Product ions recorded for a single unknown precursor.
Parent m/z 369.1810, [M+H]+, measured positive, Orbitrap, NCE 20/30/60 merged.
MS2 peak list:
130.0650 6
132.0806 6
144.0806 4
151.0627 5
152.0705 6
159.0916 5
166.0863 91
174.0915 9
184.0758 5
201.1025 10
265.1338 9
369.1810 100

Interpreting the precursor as [M+H]+ gives M = 369.1810 - 1.0073, i.e. 368.1737 Da.
For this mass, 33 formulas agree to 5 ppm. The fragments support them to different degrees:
C21H24N2O4 +0.3 ppm, 100%
C15H25N6O3P +3.1 ppm, 100%
C14H21FN8O3 +4.5 ppm, 100%
Parsimony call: C21H24N2O4 (+0.3 ppm, RDBE 11) beats C15H25N6O3P, which covers the fragments equally but needs more heteroatom kinds.
Sub-formulas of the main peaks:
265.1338 C17H17N2O+, loss of C4H8O3
201.1025 C12H13N2O+, loss of C9H12O3
184.0758 C12H10NO+, loss of C9H15NO3
174.0915 C11H12NO+, loss of C10H13NO3
166.0863 C9H12NO2+, loss of C12H13NO2
152.0705 C8H10NO2+, loss of C13H15NO2
151.0627 C8H9NO2+, loss of C13H16NO2
132.0806 C9H10N+, loss of C12H15NO4
130.0650 C9H8N+, loss of C12H17NO4; indolylmethyl (quinolinium)
Assign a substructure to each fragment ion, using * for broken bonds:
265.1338 *C1CC2(O)c3[nH]c4ccccc4c3CC(*)N2CC1=CC
132.0806 *Cc1c(*)[nH]c2ccccc12
130.0650 *Cc1c(*)[nH]c2ccccc12
Everything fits 19Z-16-epi-Voacarpine, C21H24N2O4, SMILES CC=C1CN2C3Cc4c([nH]c5ccccc45)C2(O)CC1C3(CO)C(=O)OC.
Where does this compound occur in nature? Gelsemium elegans, Gelsemium sempervirens
